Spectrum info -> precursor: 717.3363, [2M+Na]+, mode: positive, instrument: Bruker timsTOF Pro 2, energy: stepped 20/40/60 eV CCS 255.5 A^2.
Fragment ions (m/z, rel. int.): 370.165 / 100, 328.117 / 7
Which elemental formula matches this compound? C19H25NO5. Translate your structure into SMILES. CC(C)OC(=O)CC1CCCN(C(=O)Cc2ccc3c(c2)OCO3)C1.
